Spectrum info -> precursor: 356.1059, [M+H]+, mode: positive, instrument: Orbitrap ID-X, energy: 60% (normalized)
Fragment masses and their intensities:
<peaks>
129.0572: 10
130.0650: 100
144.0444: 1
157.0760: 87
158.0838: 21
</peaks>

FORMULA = C18H17N3O3S
SMILES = CNC(=O)c1ccc(S(=O)(=O)N(C)c2cccc3cccnc23)cc1
